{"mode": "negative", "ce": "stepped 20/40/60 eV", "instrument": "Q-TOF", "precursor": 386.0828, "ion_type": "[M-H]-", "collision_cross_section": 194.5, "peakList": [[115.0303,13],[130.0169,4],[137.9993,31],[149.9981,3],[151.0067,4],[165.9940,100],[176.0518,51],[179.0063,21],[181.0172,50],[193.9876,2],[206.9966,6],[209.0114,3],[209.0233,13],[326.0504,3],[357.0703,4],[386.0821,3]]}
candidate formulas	C18H15ClFN5O2 (+0.6 ppm), C20H15F2NO5 (-4.5 ppm), C9H20F3N3O8S (-5.8 ppm), C16H23ClN3O2PS (-9.4 ppm), C14H19ClN5O4P (+9.7 ppm); 160 CHNOPSFCl formulas within 10 ppm
formula	C18H15ClFN5O2
fragments	209.0233 C8H6ClN4O-; 176.0518 C10H7FNO-
smiles	COc1cc(-n2cnnn2)c(Cl)cc1C(=O)NC1CC1c1cccc(F)c1
